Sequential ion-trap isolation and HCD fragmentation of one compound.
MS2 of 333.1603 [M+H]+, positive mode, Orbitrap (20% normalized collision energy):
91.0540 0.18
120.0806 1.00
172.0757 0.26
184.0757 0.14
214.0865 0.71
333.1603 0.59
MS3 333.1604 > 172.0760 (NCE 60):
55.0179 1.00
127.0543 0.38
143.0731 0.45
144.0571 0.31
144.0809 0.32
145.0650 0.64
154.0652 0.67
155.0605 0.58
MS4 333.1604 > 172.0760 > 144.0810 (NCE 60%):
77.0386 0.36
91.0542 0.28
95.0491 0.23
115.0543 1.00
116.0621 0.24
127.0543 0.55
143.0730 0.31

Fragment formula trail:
C21H21N2O2+ -(C10H11NO)-> C11H10NO+ -(CO)-> C10H10N+
Formula	C21H20N2O2
Class	Organoheterocyclic compounds > Benzoxazines
Smiles	CC(=O)Nc1cccc2ccc3c(c12)CN(Cc1ccccc1)CO3
